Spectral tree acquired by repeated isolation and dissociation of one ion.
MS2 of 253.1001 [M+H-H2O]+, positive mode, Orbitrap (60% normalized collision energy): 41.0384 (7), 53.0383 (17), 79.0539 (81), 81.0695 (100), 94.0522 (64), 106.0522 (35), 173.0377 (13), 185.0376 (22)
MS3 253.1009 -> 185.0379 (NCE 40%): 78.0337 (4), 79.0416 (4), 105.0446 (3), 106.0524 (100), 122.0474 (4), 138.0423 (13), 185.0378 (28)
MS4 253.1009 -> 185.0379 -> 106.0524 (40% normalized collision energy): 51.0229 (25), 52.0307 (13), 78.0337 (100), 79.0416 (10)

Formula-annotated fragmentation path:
C12H17N2O2S+ -(C5H8)-> C7H9N2O2S+ -(CH3O2S)-> C6H6N2+
Formula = C12H18N2O3S
Smiles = CS(=O)(=O)c1ccc(NCC2(O)CCCC2)nc1
